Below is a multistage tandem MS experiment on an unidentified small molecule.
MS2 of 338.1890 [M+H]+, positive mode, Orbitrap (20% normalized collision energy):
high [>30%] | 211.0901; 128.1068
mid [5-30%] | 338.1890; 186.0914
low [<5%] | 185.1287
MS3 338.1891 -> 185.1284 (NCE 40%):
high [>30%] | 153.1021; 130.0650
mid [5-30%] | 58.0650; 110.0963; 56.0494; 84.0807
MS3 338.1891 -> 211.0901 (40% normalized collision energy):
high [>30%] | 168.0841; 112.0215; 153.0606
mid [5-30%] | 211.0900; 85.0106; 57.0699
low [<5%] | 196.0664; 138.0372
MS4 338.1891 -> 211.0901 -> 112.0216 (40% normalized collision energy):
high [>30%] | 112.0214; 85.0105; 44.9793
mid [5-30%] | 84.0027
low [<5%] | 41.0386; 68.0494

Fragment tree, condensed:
C17H28N3O2S+ -(C8H11NS)-> C9H17N2O2+
C17H28N3O2S+ -(C7H13NO)-> C10H15N2OS+ -(C5H9NO)-> C5H6NS+
{"formula": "C17H27N3O2S", "smiles": "CC(C)(C)c1nc(CCNC(=O)N2CCC3(CCO3)CC2)cs1"}
